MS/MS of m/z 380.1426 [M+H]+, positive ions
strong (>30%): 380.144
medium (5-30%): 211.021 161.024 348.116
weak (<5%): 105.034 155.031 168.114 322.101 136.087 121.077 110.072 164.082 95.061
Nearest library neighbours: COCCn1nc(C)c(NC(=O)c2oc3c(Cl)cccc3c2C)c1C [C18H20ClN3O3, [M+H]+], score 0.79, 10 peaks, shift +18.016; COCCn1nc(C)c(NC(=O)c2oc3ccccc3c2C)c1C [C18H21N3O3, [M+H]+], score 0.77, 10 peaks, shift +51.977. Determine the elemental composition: C18H19F2N3O4. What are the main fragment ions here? 348.116 C17H16F2N3O3+, 322.101 C15H14F2N3O3+, 211.021 C10H5F2O3+, 161.024 C9H5O3+, 155.031 C8H5F2O+. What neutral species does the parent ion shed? CH4O (methanol) to 348.116. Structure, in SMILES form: COCCn1nc(C)c(NC(=O)c2cc3ccc(OC(F)F)cc3o2)c1C. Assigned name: 6-(difluoromethoxy)-N-[1-(2-methoxyethyl)-3,5-dimethyl-1H-pyrazol-4-yl]-1-benzofuran-2-carboxamide. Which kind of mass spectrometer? Bruker timsTOF Pro 2. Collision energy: stepped 20/40/60 eV. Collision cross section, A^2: 197.9.
